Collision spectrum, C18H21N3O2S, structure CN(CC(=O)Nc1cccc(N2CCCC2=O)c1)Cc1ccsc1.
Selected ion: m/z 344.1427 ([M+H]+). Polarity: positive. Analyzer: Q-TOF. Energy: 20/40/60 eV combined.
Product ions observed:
moz: [97.0119,140.0538,189.1032,273.1067,344.1432]
int: [100,16,19,55,34]
annotation: ["C5H5S+","C7H10NS+","C11H13N2O+","C15H17N2OS+","C18H22N3O2S+"]
